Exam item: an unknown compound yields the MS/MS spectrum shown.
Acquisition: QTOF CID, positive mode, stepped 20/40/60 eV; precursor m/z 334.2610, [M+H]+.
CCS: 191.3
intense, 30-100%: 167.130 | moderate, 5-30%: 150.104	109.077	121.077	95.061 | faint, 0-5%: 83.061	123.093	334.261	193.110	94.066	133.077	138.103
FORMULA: C18H31N5O
SMILES: CCC1(C)CCC(NC(=O)N2CC(N)C(c3cn(C)cn3)C2)CC1
